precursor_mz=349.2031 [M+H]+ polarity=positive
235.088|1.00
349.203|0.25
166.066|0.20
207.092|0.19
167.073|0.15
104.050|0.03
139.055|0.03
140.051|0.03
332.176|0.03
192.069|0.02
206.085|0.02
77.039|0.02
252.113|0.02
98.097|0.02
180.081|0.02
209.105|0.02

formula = C21H24N4O
precursor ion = C21H25N4O+
fragments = 235.088 C15H11N2O+, 207.092 C14H11N2+, 104.050 C7H6N+
smiles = Cc1nc2cc(C(=O)N3CCCC(N)C3C)ccc2n1-c1ccccc1
instrument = Bruker timsTOF Pro 2
collision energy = stepped 20/40/60 eV
ccs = 192.9
